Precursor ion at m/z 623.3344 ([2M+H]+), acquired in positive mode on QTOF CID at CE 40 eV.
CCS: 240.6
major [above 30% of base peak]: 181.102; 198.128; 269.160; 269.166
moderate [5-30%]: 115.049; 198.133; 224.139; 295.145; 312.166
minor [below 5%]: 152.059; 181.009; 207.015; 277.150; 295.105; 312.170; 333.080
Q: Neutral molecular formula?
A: C18H21N3O2
Q: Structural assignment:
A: c1c(C)cccc1-c1cccc(CNC(=O)C(C)NC(N)=O)c1
